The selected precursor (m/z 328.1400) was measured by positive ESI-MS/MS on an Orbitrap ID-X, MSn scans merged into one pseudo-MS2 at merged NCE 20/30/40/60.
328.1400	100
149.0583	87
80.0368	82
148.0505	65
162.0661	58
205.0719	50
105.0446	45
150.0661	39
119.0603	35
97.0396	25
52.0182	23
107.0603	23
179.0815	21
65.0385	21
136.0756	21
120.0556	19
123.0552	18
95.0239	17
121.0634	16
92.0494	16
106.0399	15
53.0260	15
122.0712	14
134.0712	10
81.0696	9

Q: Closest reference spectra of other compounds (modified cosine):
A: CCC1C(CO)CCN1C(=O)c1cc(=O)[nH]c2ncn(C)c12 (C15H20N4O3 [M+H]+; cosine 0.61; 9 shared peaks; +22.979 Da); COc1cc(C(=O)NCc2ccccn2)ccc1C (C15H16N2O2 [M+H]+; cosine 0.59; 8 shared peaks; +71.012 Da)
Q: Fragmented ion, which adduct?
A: [M+H]+
Q: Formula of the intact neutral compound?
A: C16H17N5O3
Q: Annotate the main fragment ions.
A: 205.0719 C9H9N4O2+; 162.0661 C8H8N3O+; 150.0661 C7H8N3O+; 149.0583 C7H7N3O+; 148.0505 C7H6N3O+; 119.0603 C7H7N2+; 105.0446 C6H5N2+; 80.0368 C4H4N2+
Q: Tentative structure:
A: CC1(c2cnccn2)NC(=O)N(Cc2noc3c2CCCC3)C1=O
